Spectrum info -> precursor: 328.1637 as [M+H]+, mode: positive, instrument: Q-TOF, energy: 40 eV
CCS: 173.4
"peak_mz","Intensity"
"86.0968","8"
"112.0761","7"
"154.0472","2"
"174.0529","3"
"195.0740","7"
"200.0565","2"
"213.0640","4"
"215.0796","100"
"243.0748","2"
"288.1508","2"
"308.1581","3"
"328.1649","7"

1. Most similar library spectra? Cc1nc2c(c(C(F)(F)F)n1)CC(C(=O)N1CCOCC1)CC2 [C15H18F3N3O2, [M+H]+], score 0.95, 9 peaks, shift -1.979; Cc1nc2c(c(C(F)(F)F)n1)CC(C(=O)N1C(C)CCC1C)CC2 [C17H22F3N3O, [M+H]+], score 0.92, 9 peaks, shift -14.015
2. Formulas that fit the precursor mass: C16H20F3N3O (+1.8 ppm), C19H19F2N3 (+5.3 ppm), C18H21N3O3 (-5.7 ppm), C9H17F4N9 (+6.5 ppm); 35 CHNOPSFCl formulas within 10 ppm
3. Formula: C16H20F3N3O
4. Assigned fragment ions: 308.1581 C16H20F2N3O+, 215.0796 C10H10F3N2+, 213.0640 C10H8F3N2+, 112.0761 C6H10NO+, 86.0968 C5H12N+
5. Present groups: amide, piperidine, pyrimidine, trifluoromethyl
6. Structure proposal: C1CCN(C(=O)C2CCc3nc(C)nc(C(F)(F)F)c3C2)CC1
